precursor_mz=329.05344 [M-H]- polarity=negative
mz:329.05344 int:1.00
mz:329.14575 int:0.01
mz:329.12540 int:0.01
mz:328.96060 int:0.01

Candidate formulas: C15H14N4OS2 (-0.6 ppm), C10H6F4N8O (+2.0 ppm), C13H21Cl2FO2S (-4.9 ppm); 51 CHNOPSFCl formulas within 5 ppm
MolecularFormula: C15H14N4OS2
Instrument: Orbitrap ID-X
Collision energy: 20% (normalized)
